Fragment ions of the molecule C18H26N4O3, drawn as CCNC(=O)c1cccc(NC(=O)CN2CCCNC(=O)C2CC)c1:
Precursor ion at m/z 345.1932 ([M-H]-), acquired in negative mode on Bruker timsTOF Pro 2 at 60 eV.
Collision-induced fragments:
>30%: 92.0510,132.0449,163.0879,203.0830. 5-30%: 118.0306,189.0669.
